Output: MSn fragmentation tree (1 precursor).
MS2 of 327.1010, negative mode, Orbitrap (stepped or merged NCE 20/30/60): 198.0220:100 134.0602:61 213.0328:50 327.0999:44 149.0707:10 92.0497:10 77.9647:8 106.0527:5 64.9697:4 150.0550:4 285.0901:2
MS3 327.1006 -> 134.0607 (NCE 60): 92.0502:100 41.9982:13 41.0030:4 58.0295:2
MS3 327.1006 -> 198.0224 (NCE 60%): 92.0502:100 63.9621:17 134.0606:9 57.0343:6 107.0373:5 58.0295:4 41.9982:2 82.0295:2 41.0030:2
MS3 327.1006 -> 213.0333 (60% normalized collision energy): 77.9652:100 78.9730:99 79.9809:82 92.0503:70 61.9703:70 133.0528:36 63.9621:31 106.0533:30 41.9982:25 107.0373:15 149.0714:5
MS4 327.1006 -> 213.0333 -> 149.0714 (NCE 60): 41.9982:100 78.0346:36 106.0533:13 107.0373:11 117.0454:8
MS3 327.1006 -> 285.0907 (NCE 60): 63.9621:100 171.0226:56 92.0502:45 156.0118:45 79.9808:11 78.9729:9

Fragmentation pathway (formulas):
C14H19N2O5S- -(C6H11NO4S)-> C8H8NO-
C14H19N2O5S- -(C6H11NO2)-> C8H8NO3S-
C14H19N2O5S- -(C6H10O2)-> C8H9N2O3S-
C14H19N2O5S- -(C2H2O)-> C12H17N2O4S-
1. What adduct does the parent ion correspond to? [M-H]-
2. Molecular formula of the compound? C14H20N2O5S
3. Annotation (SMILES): CC(=O)Nc1ccc(S(=O)(=O)NC(CC(C)C)C(=O)O)cc1
